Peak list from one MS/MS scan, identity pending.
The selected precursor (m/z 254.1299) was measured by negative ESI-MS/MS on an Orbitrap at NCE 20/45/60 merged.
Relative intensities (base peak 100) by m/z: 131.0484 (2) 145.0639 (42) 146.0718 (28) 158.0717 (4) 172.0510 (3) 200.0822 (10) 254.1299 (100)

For [M-H]- the neutral molecule weighs 254.1299 + 1.0073 = 255.1372.
Filtering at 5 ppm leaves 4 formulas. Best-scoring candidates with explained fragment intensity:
C15H17N3O +0.1 ppm, 100%
C7H19ClFN7 -1.1 ppm, 46%
C12H18FN3O2 -4.4 ppm, 80%
Final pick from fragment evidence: C15H17N3O, at +0.1 ppm, RDBE 9.
Fragment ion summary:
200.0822 C11H10N3O-, loss of C4H6
172.0510 C9H6N3O-, loss of C6H10
158.0717 C9H8N3-, loss of C6H8O
146.0718 C8H8N3-, loss of C7H8O
145.0639 C8H7N3-, loss of C7H9O
Everything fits Cc1nc2ccc(NC(=O)C3CC4CC4C3)cc2[nH]1, a C15H17N3O molecule.
